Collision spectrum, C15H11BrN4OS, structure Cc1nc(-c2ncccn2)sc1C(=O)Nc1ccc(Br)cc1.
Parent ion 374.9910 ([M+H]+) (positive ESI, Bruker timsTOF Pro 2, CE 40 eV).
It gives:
strong (>30%): 178.044 [C8H8N3S+]
medium (5-30%): 204.023 [C9H6N3OS+] 374.992 [C15H12BrN4OS+] 176.029 [C8H6N3S+] 106.040 177.037 134.072 73.011 137.017
weak (<5%): 70.995
Ion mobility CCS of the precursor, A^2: 177.2
